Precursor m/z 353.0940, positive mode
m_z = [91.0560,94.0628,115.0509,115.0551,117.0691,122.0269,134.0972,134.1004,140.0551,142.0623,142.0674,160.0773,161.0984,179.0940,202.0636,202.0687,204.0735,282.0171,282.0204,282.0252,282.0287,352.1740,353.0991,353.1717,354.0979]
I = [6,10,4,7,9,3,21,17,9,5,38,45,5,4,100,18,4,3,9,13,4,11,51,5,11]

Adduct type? [M+Na]+. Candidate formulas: C14H19FN2O4S (-0.5 ppm), C14H22ClF3OS (+4.8 ppm), C10H18F3N4O3P (-6.3 ppm), C22H18OS (-9.3 ppm); 72 CHNOPSFCl formulas within 10 ppm. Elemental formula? C14H19FN2O4S. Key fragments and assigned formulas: 282.0252 C12H9FNO4S+; 282.0204 C10H10FNNaO4S+; 204.0735 C8H13FN2OS+; 202.0636 C10H10FNNaO+; 122.0269 C3H8NO2S+; 117.0691 C9H9+; 94.0628 C4H9NNa+. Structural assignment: O=C(O)C(CNS(=O)(=O)N1CCCC1)Cc1cccc(F)c1. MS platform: Bruker timsTOF Pro 2. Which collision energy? stepped 20/40/60 eV. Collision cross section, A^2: 179.5.
